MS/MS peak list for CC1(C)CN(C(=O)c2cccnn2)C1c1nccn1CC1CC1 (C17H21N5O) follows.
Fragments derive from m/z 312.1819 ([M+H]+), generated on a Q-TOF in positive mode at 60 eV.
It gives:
| m/z | rel. int. |
|---|---|
| 69.0457 | 3 |
| 79.0300 | 25 |
| 81.0456 | 8 |
| 82.0534 | 6 |
| 82.0659 | 4 |
| 95.0612 | 5 |
| 107.0247 | 20 |
| 107.0609 | 6 |
| 108.0689 | 19 |
| 119.0608 | 3 |
| 120.0687 | 4 |
| 121.0769 | 12 |
| 123.0923 | 100 |
| 133.0766 | 3 |
| 135.0925 | 7 |
| 136.0511 | 3 |
